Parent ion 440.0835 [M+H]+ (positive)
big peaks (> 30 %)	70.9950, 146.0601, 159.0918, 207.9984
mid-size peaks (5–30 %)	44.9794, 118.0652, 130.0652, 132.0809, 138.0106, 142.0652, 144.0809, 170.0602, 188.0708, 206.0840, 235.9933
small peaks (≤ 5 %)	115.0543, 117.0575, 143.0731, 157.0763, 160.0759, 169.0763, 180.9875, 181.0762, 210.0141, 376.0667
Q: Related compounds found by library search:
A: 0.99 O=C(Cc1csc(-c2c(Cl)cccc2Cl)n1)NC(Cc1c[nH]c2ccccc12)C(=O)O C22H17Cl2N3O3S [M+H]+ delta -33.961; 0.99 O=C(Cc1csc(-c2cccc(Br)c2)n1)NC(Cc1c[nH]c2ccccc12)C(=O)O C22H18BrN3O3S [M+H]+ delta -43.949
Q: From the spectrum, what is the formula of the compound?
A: C22H18ClN3O3S
Q: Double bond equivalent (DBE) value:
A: 15
Q: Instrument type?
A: Orbitrap ID-X
Q: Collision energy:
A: 60% (normalized)
